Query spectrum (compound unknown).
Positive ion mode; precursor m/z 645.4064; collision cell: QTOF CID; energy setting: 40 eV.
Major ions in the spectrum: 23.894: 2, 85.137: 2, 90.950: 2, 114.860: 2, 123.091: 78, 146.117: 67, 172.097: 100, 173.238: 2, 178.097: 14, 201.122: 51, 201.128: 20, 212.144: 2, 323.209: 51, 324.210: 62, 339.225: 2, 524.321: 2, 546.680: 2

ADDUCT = [2M+H]+
FRAGMENTS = 323.209 C16H27N4O3+; 178.097 C9H12N3O+; 172.097 C8H14NO3+; 146.117 C7H16NO2+; 123.091 C7H11N2+
FORMULA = C16H26N4O3
SMILES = COC1CN(C(=O)NCc2c(C3CC3)cnn2C)C(C)(CO)C1
